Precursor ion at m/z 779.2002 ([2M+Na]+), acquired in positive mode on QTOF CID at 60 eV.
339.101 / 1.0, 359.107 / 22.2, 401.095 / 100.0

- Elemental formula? C16H13F3N6O2
- Which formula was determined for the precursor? C32H26F6N12NaO4+
